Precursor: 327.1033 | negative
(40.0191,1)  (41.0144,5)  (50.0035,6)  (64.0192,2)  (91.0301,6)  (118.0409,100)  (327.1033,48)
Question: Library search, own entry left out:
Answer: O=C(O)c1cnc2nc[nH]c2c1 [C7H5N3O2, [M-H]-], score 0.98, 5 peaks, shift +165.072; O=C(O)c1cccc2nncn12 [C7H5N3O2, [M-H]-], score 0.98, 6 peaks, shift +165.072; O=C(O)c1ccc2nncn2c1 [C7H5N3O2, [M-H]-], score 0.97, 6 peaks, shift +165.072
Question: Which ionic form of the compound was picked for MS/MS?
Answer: [M-H]-
Question: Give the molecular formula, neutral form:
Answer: C15H16N6OS
Question: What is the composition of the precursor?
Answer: C15H15N6OS-
Question: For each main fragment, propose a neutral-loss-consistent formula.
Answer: 118.0409 C6H4N3-, 50.0035 C3N-
Question: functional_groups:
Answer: amide, pyridine, piperidine, imidazole, thiazole
Question: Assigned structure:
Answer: O=C(NC1CCN(c2nccs2)CC1)c1ccc2[nH]cnc2n1
Question: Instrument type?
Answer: Orbitrap ID-X, MSn scans merged into one pseudo-MS2
Question: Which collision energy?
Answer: merged NCE 20/40/45/60
